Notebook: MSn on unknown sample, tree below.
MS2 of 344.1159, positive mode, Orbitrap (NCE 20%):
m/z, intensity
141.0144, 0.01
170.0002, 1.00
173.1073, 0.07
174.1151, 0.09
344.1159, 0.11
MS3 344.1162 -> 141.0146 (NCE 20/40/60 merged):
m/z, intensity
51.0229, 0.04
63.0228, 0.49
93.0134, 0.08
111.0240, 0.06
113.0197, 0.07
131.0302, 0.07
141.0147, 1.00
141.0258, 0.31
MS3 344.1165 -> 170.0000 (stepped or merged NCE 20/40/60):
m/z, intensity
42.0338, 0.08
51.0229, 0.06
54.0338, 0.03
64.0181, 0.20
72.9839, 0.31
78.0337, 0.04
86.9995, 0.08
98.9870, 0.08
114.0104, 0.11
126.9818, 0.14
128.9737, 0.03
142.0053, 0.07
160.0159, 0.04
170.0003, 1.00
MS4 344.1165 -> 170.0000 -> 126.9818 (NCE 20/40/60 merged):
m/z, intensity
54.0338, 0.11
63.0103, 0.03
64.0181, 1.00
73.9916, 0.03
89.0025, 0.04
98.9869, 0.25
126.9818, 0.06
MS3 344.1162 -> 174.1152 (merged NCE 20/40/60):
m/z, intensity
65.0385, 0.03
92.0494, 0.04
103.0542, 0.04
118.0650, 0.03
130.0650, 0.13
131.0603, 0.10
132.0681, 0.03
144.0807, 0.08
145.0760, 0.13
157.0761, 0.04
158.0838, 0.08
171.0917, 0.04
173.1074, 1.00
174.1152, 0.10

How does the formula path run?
C18H19ClN3O2+ -(C11H14N2)-> C7H5ClNO2+ -(C2H3O)-> C5H2ClNO+
C18H19ClN3O2+ -(C7H5ClNO2)-> C11H14N2+
ADDUCT: [M+H]+
FORMULA: C18H18ClN3O2
SMILES: COc1ncc(C(=O)N2CCN(C3CC3)c3ccccc32)cc1Cl
